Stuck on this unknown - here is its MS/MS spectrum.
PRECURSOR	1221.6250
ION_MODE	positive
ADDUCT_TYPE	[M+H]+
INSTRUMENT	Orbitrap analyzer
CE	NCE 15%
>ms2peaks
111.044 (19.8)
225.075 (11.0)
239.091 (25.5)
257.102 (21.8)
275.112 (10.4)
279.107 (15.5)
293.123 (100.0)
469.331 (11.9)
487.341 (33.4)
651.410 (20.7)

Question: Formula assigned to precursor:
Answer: C59H97O26+
Question: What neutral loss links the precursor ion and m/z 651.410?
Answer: C23H38O16
Question: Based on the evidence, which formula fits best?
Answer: C59H96O26
Question: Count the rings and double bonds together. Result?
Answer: 12
Question: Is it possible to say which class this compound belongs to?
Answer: Prenol lipids / Terpene glycosides
Question: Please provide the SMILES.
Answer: CC1OC(OC2C(O)COC(OC3C(C)OC(OC4C(OC(=O)C56CCC(C)(C)CC5C5=CCC7C8(C)CC(O)C(OC9OC(C)C(O)C(O)C9O)C(C)(CO)C8CCC7(C)C5(C)CC6O)OC(C)C(O)C4O)C(O)C3O)C2O)C(O)C(O)C1O
